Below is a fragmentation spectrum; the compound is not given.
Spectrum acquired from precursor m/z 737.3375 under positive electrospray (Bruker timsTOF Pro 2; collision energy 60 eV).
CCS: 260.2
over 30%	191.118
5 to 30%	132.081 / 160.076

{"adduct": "[2M+H]+", "fragments": "191.118 C11H15N2O+; 160.076 C10H10NO+; 132.081 C9H10N+", "formula": "C20H21FN4O2", "rdbe": "12", "groups": "amide, aniline nitrogen, benzene ring, aryl fluoride", "smiles": "CNC(=O)Cc1ccc(NC(C)c2nc(-c3ccc(C)c(F)c3)no2)cc1"}
